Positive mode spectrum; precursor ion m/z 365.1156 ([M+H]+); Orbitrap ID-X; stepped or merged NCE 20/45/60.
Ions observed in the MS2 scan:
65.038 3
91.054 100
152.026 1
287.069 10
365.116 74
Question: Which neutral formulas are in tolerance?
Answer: C20H17ClN4O (-2.1 ppm), C10H20N8O3S2 (-4.5 ppm), C13H21F5N2S2 (+4.6 ppm); 62 CHNOPSFCl formulas within 5 ppm
Question: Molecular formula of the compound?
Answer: C20H17ClN4O
Question: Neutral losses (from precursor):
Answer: C6H6 (benzene) to 287.069
Question: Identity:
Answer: 6-benzyl-2-(4-chlorophenyl)-3,4-dimethyl-2,6-dihydro-7H-pyrazolo[3,4-d]pyridazin-7-one
Question: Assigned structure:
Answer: Cc1nn(Cc2ccccc2)c(=O)c2nn(-c3ccc(Cl)cc3)c(C)c12
